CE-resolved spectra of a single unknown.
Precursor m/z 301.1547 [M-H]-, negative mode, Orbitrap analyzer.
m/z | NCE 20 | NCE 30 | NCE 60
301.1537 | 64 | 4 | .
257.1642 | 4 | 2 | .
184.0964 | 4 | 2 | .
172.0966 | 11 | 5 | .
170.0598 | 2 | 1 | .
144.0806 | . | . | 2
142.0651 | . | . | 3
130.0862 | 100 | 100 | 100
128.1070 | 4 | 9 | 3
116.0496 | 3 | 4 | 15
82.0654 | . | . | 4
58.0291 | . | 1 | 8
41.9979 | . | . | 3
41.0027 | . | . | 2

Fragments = 172.0966 C8H14NO3-; 130.0862 C6H12NO2-; 116.0496 C8H6N-
Formula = C17H22N2O3
Smiles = CCCCC(NC(=O)CCc1c[nH]c2ccccc12)C(=O)O
